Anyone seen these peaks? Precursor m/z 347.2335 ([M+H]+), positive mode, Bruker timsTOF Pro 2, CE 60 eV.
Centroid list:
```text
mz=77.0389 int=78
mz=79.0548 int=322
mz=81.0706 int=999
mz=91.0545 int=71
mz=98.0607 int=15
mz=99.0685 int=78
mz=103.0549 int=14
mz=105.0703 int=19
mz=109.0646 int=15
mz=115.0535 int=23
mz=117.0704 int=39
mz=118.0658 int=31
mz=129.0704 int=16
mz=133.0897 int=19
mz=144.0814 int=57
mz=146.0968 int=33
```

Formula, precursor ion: C20H31N2O3+. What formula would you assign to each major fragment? 99.0685 C5H9NO+; 91.0545 C7H7+; 81.0706 C6H9+; 79.0548 C6H7+; 77.0389 C6H5+. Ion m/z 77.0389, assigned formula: C6H5+. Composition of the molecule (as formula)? C20H30N2O3. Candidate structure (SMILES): CN(CC1OCCN(C)C1c1ccccc1)C(=O)C1CCC(O)CC1.
